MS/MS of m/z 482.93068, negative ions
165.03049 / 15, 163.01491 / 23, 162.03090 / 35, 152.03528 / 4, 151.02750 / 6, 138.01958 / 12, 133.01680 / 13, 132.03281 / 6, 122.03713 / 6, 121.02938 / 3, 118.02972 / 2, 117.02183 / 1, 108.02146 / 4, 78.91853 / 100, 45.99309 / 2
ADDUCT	[M-H]-
FORMULA	C16H14Br2N4O4
FRAGMENTS	163.01491 C7H3N2O3-, 162.03090 C7H4N3O2-, 78.91853 Br-
DIAGNOSTIC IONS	78.91853 = bromide
GROUPS	amide, phenol, aniline nitrogen, nitro, benzene ring, aryl bromide
SMILES	[N+](=O)([O-])c1ccc(O)c(C=NNC(=O)CNc2cc(Br)c(C)c(Br)c2)c1
NAME	L67
INSTRUMENT	Orbitrap ID-X
COLLISION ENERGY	NCE 60%
